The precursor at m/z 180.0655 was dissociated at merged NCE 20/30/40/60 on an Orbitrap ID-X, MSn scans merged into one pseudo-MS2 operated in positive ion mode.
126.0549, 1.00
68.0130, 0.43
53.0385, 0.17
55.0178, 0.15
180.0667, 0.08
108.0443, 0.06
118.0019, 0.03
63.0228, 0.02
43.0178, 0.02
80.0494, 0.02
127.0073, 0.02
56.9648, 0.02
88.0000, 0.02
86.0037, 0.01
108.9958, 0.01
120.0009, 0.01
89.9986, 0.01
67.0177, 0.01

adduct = [M+H-H2O]+
formula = C9H11NO4
fragments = 126.0549 C6H8NO2+, 108.0443 C6H6NO+, 55.0178 C3H3O+
smiles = Cc1cc(O)cc(=O)n1CCC(=O)O
